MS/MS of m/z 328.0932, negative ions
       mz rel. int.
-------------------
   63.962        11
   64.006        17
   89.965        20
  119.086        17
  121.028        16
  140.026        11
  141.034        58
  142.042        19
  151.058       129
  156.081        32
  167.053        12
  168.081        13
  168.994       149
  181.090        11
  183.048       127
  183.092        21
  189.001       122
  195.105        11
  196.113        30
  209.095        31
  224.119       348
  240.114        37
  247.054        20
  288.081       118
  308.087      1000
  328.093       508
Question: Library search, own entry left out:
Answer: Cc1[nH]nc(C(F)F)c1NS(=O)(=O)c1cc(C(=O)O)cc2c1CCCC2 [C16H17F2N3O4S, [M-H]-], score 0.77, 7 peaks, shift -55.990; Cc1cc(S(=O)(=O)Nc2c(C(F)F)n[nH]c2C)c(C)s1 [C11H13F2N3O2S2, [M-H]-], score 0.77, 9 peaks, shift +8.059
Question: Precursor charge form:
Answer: [M-H]-
Question: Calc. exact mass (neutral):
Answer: 329.1010
Question: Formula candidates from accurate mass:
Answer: C14H17F2N3O2S (-1.5 ppm), C12H11F4N7 (-2.2 ppm), C16H18ClF2NO2 (+3.2 ppm), C9H21ClN5O4P (-4.5 ppm); 26 CHNOPSFCl formulas within 5 ppm
Question: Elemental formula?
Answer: C14H17F2N3O2S
Question: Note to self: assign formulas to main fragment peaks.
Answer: 308.087 C14H15FN3O2S-, 288.081 C14H14N3O2S-, 183.048 C9H11O2S-
Question: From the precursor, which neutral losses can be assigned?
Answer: FH (hydrogen fluoride) to 308.087
Question: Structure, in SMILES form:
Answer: Cc1cc(C)c(S(=O)(=O)Nc2c(C(F)F)n[nH]c2C)c(C)c1
Question: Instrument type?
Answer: Orbitrap ID-X
Question: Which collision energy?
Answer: 30% (normalized)
